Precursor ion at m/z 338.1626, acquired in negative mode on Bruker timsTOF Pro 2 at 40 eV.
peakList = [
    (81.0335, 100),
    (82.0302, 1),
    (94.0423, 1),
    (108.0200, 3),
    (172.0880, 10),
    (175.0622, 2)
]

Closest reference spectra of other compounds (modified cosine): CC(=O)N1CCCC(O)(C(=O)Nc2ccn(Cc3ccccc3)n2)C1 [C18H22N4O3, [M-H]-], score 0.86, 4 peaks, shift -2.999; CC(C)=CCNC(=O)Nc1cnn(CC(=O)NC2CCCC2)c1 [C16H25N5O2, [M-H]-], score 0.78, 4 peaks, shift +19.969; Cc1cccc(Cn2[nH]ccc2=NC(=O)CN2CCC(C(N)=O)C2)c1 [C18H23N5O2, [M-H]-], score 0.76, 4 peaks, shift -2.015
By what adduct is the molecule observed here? [M-H]-
Based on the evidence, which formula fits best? C18H21N5O2
Compound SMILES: Cc1noc(C)c1CN(C)C(=O)Nc1cnn(Cc2ccccc2)c1
